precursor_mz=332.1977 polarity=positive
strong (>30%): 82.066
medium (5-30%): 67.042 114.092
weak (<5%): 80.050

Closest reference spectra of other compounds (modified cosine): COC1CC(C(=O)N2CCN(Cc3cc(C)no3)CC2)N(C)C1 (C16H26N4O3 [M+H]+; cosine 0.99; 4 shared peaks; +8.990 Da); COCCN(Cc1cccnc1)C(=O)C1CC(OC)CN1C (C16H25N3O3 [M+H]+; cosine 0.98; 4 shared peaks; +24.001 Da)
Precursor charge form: [M+H]+
From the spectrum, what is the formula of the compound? C18H25N3O3
Functional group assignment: amide; lactam; methoxy; tertiary amine; benzene ring; pyrrolidine
Connectivity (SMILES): COC1CC(C(=O)NCc2cccc(N3CCCC3=O)c2)N(C)C1
Instrument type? Bruker timsTOF Pro 2
Which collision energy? 60 eV
Collision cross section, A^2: 174.0
